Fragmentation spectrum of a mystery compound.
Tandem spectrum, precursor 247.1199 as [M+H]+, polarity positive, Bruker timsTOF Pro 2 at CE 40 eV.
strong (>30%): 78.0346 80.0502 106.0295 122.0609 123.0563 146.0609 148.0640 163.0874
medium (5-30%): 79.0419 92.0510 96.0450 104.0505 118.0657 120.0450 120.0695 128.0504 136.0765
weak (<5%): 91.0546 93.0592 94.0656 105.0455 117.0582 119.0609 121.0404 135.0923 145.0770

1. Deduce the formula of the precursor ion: C12H15N4O2+
2. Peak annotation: 163.0874 C9H11N2O+, 148.0640 C8H8N2O+, 123.0563 C6H7N2O+, 106.0295 C6H4NO+, 78.0346 C5H4N+
3. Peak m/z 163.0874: C9H11N2O+
4. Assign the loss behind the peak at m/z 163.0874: C3H4N2O
5. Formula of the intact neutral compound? C12H14N4O2
6. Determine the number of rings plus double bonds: 8
7. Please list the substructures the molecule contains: amide; pyridine
8. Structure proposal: Cc1nc(C(C)(C)NC(=O)c2cccnc2)no1
